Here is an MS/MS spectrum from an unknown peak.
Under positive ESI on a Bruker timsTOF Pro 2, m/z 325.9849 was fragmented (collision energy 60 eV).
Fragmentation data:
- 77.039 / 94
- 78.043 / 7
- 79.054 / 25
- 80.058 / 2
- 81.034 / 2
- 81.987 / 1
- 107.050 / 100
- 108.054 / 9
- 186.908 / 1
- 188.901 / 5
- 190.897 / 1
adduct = [M+H]+
neutral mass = 324.9772
fragments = 107.050 C7H7O+; 79.054 C6H7+; 77.039 C6H5+
formula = C13H12BrNO2S
smiles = CN(Cc1cccc(O)c1)C(=O)c1csc(Br)c1
